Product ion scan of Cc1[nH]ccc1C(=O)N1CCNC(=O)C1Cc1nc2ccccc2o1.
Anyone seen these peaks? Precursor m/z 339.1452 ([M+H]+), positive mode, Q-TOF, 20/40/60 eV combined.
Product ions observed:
Tall: [108.0454 [C6H6NO+]]
Medium: [232.1089 [C12H14N3O2+], 134.0613 [C8H8NO+]]
Short: [339.1457 [C18H19N4O3+], 80.0505 [C5H6N+]]
CCS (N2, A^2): 179.4
